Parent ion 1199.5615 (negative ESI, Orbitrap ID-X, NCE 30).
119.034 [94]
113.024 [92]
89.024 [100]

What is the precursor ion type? [M+Cl]-. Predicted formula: C56H92O25. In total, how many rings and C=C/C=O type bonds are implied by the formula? 11. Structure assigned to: Glyco-diosgenin. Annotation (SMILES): CC1CCC2(OC1)OC1CC3C4CC=C5CC(OCCC(COC6OC(CO)C(OC7OC(CO)C(O)C(O)C7O)C(O)C6O)COC6OC(CO)C(OC7OC(CO)C(O)C(O)C7O)C(O)C6O)CCC5(C)C4CCC3(C)C1C2C.
